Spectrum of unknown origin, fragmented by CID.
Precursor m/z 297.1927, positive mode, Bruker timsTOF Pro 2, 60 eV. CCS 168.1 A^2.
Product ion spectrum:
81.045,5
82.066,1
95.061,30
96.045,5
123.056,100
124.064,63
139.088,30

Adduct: [M+H]+. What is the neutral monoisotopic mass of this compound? 296.1848. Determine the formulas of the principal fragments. 139.088 C7H11N2O+, 124.064 C6H8N2O+, 123.056 C6H7N2O+, 96.045 C5H6NO+, 95.061 C5H7N2+, 81.045 C4H5N2+. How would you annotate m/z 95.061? C5H7N2+. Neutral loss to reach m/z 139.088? C7H14N2O2. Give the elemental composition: C14H24N4O3. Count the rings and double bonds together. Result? 5. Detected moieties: amide; alcohol; methoxy; tertiary amine; piperidine; pyrazole. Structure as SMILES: COc1c(CN2CCCC(O)(CC(N)=O)C2)c(C)nn1C.
